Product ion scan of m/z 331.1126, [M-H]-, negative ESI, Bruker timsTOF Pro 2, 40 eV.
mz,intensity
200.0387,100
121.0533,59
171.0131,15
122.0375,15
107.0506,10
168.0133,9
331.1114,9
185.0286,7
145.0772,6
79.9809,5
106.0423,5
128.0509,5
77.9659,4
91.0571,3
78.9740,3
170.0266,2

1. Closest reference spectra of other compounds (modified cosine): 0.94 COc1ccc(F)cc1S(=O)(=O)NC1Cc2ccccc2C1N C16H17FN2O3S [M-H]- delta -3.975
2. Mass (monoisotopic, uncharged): 332.1195
3. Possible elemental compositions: C17H20N2O3S (+1.2 ppm), C15H22F2N2S2 (+1.9 ppm), C9H24N4O5S2 (+3.2 ppm); 72 CHNOPSFCl formulas within 10 ppm
4. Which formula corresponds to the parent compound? C17H20N2O3S
5. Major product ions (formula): 200.0387 C8H10NO3S-; 171.0131 C7H7O3S-; 107.0506 C7H7O-
6. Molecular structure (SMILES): COc1ccc(C)cc1S(=O)(=O)NC1Cc2ccccc2C1N
